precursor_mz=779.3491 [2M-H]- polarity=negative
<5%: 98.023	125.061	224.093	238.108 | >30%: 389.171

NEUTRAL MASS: 390.1791
FORMULA: C20H26N2O6
SMILES: COc1ccc(N2CC(C(=O)NC3CCC(C(=O)O)CC3)CC2=O)cc1OC
INSTRUMENT: Bruker timsTOF Pro 2
COLLISION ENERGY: 40 eV
CCS: 279.9
